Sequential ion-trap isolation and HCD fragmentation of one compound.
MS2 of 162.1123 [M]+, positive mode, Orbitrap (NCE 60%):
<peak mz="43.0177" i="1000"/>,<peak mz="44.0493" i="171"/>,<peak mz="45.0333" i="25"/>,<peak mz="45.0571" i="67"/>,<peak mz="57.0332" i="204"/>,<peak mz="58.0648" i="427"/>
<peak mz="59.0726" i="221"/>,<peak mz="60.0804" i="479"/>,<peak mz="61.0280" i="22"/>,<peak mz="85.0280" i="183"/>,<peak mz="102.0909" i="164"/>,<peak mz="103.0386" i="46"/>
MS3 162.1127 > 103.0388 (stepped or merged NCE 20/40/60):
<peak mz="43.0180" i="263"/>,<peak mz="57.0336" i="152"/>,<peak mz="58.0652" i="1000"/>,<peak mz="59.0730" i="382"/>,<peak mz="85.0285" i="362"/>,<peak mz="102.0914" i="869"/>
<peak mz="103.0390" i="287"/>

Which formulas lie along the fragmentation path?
C7H16NO3+ -(C3H9N)-> C4H7O3+
FORMULA: C7H16NO3+
CLASS: Organonitrogen compounds / Quaternary ammonium salts
SMILES: C[N+](C)(C)CC(O)CC(=O)O
NAME: L-carnitine
